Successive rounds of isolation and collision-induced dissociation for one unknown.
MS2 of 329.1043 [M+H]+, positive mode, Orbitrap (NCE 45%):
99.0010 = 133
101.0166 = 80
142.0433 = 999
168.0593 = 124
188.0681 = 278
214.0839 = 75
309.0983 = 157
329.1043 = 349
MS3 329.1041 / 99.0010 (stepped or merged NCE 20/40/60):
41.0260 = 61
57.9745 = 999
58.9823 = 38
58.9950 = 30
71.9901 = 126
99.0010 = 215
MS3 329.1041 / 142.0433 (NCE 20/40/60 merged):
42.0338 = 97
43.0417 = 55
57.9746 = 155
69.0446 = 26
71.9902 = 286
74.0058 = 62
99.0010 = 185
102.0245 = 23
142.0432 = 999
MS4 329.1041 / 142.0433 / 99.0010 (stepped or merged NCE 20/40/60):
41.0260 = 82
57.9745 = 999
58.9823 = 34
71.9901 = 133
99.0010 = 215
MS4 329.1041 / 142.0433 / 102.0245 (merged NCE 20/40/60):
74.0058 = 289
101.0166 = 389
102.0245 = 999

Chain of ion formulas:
C14H16F3N4S+, minus C11H13F3N2 gives C3H3N2S+
C14H16F3N4S+, minus C9H8F3N gives C5H8N3S+, minus C2H5N gives C3H3N2S+
C14H16F3N4S+, minus C9H8F3N gives C5H8N3S+, minus C2H2N gives C3H6N2S+
- Empirical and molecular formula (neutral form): C14H15F3N4S
- Output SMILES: Cc1nnc(N2CCN(c3cccc(C(F)(F)F)c3)CC2)s1
- Which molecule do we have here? 1-(5-methyl-1,3,4-thiadiazol-2-yl)-4-[3-(trifluoromethyl)phenyl]piperazine
